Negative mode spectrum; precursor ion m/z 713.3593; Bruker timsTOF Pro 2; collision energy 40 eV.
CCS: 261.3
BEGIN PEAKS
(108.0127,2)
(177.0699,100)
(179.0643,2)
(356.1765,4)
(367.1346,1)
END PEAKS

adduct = [2M-H]-
formula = C15H27N5O3S
rdbe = 5
groups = sulfonamide, urea, pyrrolidine, pyrazole
smiles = CCCCn1ncc(NC(=O)N2CCC(S(=O)(=O)NCC)C2)c1C
